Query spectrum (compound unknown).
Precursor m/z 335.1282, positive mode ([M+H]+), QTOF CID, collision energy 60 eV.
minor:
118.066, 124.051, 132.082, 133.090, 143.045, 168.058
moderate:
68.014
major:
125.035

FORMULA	C16H19ClN4O2
SMILES	Cc1c(Cl)cccc1N1CCN(C(=O)c2cc(O)n(C)n2)CC1
NAME	3-[4-(3-chloro-2-methylphenyl)piperazine-1-carbonyl]-1-methyl-1H-pyrazol-5-ol
